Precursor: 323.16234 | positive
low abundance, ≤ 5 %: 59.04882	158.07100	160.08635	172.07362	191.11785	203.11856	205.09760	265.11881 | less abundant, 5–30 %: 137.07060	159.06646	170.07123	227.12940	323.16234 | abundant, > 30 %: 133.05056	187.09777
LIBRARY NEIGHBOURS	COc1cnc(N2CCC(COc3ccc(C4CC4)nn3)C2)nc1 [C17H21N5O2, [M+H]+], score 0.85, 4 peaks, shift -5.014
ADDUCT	[M+H]+
FORMULA	C17H18N6O
RDBE	12
SMILES	N#Cc1nccnc1N1CCC(COc2ccc(C3CC3)nn2)C1
NAME	3-(3-{[(6-cyclopropylpyridazin-3-yl)oxy]methyl}pyrrolidin-1-yl)pyrazine-2-carbonitrile
INSTRUMENT	Orbitrap ID-X
COLLISION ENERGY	NCE 30
